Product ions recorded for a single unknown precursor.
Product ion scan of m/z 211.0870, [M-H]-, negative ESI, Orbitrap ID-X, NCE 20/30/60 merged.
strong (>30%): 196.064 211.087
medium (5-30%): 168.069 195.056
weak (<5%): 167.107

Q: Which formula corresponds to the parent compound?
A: C13H12N2O
Q: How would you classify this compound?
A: Alkaloids and derivatives / Harmala alkaloids
Q: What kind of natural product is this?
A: Alkaloids / Tryptophan alkaloids
Q: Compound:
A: Harmine
Q: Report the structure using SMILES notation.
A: COc1ccc2c(c1)[nH]c1c(C)nccc12
Q: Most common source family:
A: Nitrariaceae
